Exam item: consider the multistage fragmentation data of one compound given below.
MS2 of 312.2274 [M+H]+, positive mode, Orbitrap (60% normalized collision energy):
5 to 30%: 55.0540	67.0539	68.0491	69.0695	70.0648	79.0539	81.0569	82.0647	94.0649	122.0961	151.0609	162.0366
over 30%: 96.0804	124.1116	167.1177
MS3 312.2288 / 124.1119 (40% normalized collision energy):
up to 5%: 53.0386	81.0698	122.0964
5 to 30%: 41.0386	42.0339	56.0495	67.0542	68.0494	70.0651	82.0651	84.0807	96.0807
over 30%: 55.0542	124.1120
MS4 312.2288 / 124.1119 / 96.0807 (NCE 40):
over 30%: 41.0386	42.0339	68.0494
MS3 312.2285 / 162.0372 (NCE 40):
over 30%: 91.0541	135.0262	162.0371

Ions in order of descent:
C16H30N3O3+, minus C8H16N2O3 gives C8H14N+, minus C2H4 gives C6H10N+
FORMULA	C16H29N3O3
SMILES	C(OC)C1(O)CCN(C(=O)NC2CCN(C3CC3)CC2)CC1
